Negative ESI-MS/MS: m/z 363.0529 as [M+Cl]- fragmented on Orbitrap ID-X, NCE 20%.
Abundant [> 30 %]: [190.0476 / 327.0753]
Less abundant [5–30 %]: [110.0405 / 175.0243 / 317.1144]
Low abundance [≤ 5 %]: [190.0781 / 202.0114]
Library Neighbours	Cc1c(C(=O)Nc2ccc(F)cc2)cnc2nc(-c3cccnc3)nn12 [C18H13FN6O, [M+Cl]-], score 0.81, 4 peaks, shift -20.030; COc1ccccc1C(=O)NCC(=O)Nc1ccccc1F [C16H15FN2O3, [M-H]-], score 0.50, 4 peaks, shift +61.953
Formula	C15H12F4N2O2
Fragments	327.0753 C15H11F4N2O2-, 110.0405 C6H5FN-
Groups	methoxy, urea, benzene ring, trifluoromethyl, aryl fluoride
Smiles	COc1ccc(C(F)(F)F)cc1NC(=O)Nc1ccccc1F
